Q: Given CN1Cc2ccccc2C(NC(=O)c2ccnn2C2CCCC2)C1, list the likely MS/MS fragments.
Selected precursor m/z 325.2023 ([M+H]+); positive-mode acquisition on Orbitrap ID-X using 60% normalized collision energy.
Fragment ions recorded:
```text
95.024|2 "C4H3N2O+"
103.054|3 "C8H7+"
105.070|11 "C8H9+"
130.065|5 "C9H8N+"
131.073|9 "C9H9N+"
144.080|100 "C10H10N+"
146.096|17 "C10H12N+"
```
